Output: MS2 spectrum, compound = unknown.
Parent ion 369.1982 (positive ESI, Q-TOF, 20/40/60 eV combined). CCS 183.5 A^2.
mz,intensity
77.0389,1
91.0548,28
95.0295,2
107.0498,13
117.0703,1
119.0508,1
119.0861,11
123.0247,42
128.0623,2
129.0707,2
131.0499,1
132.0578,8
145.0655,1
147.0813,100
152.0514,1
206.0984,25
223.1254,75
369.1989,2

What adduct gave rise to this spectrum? [M+H]+
Deduce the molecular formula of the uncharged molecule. C22H25FN2O2
Assigned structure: O=C(c1ccccc1F)N1CCC(NC2CCCOc3ccccc32)CC1
